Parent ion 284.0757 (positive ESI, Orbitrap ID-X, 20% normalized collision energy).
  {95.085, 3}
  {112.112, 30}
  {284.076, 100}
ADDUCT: [M+H]+
FORMULA: C12H18BrN3
FRAGMENTS: 112.112 C7H14N+
SMILES: CC1CCC(CNc2ccc(Br)cn2)NC1
